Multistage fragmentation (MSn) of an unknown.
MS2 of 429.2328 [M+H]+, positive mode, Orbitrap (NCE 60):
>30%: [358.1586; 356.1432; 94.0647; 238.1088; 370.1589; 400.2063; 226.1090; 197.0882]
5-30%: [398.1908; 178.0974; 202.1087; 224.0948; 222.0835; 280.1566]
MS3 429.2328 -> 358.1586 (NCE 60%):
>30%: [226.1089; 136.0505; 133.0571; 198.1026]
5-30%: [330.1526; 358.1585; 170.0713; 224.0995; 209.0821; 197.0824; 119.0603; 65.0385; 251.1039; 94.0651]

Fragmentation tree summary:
C21H27F2N8+ -(C4H9N)-> C17H18F2N7+
{"formula": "C21H26F2N8", "smiles": "CC(C)n1ncc2cnc(Nc3cc(C4CCNC4)nc(N4CCC(F)(F)C4)n3)cc21"}
